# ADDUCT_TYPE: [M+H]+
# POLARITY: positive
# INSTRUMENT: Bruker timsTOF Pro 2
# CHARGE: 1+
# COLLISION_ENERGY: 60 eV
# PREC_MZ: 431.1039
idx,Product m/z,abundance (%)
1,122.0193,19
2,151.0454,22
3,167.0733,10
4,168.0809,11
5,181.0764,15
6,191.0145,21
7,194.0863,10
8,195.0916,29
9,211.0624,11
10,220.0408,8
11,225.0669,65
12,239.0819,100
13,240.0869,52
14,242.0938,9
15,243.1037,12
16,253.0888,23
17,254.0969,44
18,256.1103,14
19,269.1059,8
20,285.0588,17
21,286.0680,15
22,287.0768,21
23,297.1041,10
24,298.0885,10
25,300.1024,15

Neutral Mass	430.0963
Formula	C22H17F3N2O2S
Smiles	C(=C1CN(C)Cc2c1nc1ccccc1c2C(=O)O)c1ccc(SC(F)(F)F)cc1
